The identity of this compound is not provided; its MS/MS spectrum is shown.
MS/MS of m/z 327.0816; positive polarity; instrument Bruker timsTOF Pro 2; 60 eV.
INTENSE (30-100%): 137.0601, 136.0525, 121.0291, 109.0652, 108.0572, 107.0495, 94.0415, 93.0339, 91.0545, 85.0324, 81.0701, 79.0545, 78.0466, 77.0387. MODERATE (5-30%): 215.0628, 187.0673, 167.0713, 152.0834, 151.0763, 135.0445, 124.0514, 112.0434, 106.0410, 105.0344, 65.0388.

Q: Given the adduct [M+H]+, what is the neutral mass? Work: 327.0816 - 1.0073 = 326.0743 Da.
formula_candidates=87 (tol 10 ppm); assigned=C14H15FN2O4S; error=+2.0 ppm; rdbe=8
The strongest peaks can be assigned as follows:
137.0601 C8H9O2+, loss of C6H7FN2O2S
135.0445 C8H7O2+, loss of C6H9FN2O2S
109.0652 C7H9O+, loss of C7H7FN2O3S
108.0572 C7H8O+, loss of C7H8FN2O3S
107.0495 C7H7O+, loss of C7H9FN2O3S
91.0545 C7H7+, loss of C7H9FN2O4S
77.0387 C6H5+, loss of C8H11FN2O4S; phenyl
Identity: N-(5-fluoropyridin-2-yl)-4,5-dimethoxy-2-methylbenzene-1-sulfonamide, C14H15FN2O4S, structure COc1cc(C)c(S(=O)(=O)Nc2ccc(F)cn2)cc1OC.
